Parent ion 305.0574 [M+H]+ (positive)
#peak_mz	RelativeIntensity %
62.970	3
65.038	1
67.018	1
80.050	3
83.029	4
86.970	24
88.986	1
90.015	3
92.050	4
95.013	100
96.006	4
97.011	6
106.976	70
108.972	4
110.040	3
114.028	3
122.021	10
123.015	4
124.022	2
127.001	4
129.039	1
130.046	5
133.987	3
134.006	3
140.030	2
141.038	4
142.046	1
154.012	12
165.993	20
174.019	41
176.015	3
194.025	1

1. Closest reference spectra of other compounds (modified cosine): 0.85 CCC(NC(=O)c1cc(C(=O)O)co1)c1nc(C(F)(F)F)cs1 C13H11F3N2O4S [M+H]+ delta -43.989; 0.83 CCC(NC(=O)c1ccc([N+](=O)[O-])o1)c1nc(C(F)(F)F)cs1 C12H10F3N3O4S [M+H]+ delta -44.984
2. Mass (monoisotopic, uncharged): 304.0493
3. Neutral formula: C12H11F3N2O2S
4. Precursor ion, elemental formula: C12H12F3N2O2S+
5. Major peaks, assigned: 174.019 C7H6F2NS+; 165.993 C5H3F3NS+; 154.012 C7H5FNS+; 95.013 C5H3O2+; 92.050 C6H6N+
6. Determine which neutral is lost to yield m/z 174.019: C5H6FNO2
7. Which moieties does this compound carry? amide, furan, thiazole, trifluoromethyl
8. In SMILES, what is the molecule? CCC(NC(=O)c1ccco1)c1nc(C(F)(F)F)cs1
9. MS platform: Bruker timsTOF Pro 2
10. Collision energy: 60 eV
11. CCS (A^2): 158.5
